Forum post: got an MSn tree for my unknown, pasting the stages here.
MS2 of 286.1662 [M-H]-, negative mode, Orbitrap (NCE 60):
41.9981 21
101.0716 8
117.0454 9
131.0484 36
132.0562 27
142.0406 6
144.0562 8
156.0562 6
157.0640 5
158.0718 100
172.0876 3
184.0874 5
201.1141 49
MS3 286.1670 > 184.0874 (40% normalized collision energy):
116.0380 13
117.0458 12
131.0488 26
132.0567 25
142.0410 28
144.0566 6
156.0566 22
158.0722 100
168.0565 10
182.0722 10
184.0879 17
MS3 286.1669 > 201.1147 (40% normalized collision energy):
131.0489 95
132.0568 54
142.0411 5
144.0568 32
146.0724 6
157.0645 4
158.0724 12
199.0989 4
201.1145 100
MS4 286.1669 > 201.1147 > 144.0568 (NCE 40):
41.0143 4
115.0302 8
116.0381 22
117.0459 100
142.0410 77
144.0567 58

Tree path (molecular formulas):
C15H20N5O- -(C4H10N2O)-> C11H10N3-
C15H20N5O- -(C4H7NO)-> C11H13N4- -(C3H7N)-> C8H6N3-
Q: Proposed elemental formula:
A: C15H21N5O
Q: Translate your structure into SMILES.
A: CN(C)CC(=O)N1CCN(c2cccc3[nH]cnc23)CC1
